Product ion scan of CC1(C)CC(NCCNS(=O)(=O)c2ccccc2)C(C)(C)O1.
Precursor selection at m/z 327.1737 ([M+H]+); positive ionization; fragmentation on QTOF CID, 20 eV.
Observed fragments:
strong (>30%): 271.112 [C12H19N2O3S+]
medium (5-30%): 253.101 [C12H17N2O2S+] 269.132 [C13H21N2O2S+] 273.109 327.174 [C16H27N2O3S+]
weak (<5%): 112.100 [C6H12N2+]
